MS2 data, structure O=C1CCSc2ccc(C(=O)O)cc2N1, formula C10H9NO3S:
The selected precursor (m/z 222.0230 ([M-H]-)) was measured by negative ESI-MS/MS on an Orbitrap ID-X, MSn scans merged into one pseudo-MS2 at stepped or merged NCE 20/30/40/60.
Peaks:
41.9983 (21)(CNO-) 122.0068 (3)(C6H4NS-) 124.0225 (6)(C6H6NS-)
150.0016 (100)(C7H4NOS-) 160.0222 (2)(C9H6NS-) 178.0327 (17)(C9H8NOS-)
222.0223 (2)(C10H8NO3S-)
